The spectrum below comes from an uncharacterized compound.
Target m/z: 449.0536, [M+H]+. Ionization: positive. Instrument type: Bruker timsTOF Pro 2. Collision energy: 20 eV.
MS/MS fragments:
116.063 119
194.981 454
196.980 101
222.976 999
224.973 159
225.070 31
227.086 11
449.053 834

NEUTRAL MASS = 448.0456
PRECURSOR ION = C20H22BrN2O3S+
FRAGMENTS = 222.976 C10H8BrO+, 194.981 C9H8Br+, 116.063 C9H8+
FORMULA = C20H21BrN2O3S
RDBE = 11
GROUPS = amide, aniline nitrogen, sulfonamide, benzene ring, aryl bromide
SMILES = CS(=O)(=O)N1CCN(C(=O)C2(c3ccccc3Br)CC2)Cc2ccccc21
